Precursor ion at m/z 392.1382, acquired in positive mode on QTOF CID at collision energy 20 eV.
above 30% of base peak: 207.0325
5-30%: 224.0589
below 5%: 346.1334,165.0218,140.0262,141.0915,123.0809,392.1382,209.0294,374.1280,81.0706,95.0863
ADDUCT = [M+H]+
NEUTRAL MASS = 391.1299
FORMULA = C19H22ClN3O4
FRAGMENTS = 346.1334 C18H21ClN3O2+; 224.0589 C10H11ClN3O+; 207.0325 C10H8ClN2O+
GROUPS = carboxylic acid, amide, benzene ring, aryl chloride
SMILES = Cc1nc(C(NC(=O)CC2CCC(C(=O)O)CC2)c2ccc(Cl)cc2)no1
